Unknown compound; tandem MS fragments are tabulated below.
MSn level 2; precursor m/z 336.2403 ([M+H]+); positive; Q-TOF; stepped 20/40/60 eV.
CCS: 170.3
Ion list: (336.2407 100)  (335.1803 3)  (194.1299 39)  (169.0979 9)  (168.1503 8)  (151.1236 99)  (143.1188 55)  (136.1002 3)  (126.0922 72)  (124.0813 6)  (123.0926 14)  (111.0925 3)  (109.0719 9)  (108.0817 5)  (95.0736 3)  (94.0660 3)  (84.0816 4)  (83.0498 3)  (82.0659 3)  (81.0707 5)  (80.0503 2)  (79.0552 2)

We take [M+H]+, so the intact neutral weighs 336.2403 - 1.0073 = 335.2330 Da.
Neutral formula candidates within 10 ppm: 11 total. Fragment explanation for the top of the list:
C14H30FN5O3 -0.7 ppm, 48%
C17H29N5O2 +2.7 ppm, 97%
C12H27F2N9 -8.1 ppm, 73%
C15H28F3N5 +10.0 ppm, 73%
Since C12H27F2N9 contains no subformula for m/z 126.0922, and C17H29N5O2 yields C7H12NO+, the latter is preferred.
Since C17H29N5O2 explains more fragment intensity than any rival, it was chosen (+2.7 ppm, RDBE 6).
Assign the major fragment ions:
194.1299 C10H16N3O+, loss of C7H14N2O
151.1236 C9H15N2+, loss of C8H15N3O2
143.1188 C7H15N2O+, loss of C10H15N3O
126.0922 C7H12NO+, loss of C10H18N4O
123.0926 C7H11N2+, loss of C10H19N3O2
Everything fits 3-(carbamoylmethyl)-N-[1-(1,3,5-trimethyl-1H-pyrazol-4-yl)propan-2-yl]piperidine-1-carboxamide, C17H29N5O2, SMILES Cc1nn(C)c(C)c1CC(C)NC(=O)N1CCCC(CC(N)=O)C1.
